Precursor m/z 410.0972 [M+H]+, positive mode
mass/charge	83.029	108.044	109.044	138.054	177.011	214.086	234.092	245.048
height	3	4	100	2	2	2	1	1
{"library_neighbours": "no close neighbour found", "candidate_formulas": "C21H16FN3O3S (+0.7 ppm), C29H12FNO (-0.9 ppm), C13H17F6N3O3S (+1.1 ppm), C19H21FNO4PS (-3.4 ppm); 101 CHNOPSFCl formulas within 5 ppm", "formula": "C21H16FN3O3S", "precursor_ion": "C21H17FN3O3S+", "rdbe": "15", "smiles": "Cn1cc(OCc2ccc(F)cc2)c(=O)cc1C(=O)Nc1nc2ccccc2s1", "instrument": "Orbitrap ID-X", "collision_energy": "60% (normalized)"}
